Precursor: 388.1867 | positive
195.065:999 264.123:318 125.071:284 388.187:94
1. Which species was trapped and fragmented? [M+H]+
2. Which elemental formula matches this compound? C20H25N3O5
3. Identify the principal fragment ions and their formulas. 264.123 C14H18NO4+, 195.065 C10H11O4+, 125.071 C6H9N2O+
4. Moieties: amide; methoxy; benzene ring; pyrrolidine; pyrimidine
5. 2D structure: n1c(OC2CCN(C(=O)c3ccc(OC)c(OC)c3OC)C2)cc(C)nc1C
6. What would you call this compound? 2,4-dimethyl-6-{[1-(2,3,4-trimethoxybenzoyl)pyrrolidin-3-yl]oxy}pyrimidine
7. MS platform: Orbitrap ID-X
8. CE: 20% (normalized)
